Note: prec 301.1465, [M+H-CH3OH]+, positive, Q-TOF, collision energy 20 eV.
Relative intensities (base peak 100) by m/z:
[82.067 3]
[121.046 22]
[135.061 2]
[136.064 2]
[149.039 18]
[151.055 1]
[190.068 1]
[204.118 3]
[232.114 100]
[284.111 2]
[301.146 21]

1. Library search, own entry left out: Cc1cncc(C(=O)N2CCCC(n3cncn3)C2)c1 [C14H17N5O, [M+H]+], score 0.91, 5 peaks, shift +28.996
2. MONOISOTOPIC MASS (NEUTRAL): 332.1649
3. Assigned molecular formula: C17H21FN4O2
4. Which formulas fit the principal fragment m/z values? 232.114 C14H15FNO+, 149.039 C9H6FO+, 121.046 C8H6F+
5. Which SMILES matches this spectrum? C1CC(n2cncn2)CCN1C(=O)C(C)(OC)c1ccccc1F
